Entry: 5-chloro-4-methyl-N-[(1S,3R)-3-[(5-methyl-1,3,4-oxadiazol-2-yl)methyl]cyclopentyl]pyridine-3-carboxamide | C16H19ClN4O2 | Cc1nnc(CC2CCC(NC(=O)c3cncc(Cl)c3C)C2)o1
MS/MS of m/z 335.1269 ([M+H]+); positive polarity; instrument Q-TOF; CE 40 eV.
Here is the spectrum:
90.034 (5), 91.042 (4), 99.000 (11), 99.056 (8), 126.011 (78), 154.006 (100), 165.104 (12)
